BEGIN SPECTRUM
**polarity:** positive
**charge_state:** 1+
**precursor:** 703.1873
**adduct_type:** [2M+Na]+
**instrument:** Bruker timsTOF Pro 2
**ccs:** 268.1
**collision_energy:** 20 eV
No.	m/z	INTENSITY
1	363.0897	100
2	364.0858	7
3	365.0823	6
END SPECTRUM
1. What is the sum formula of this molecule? C17H16N4O2S
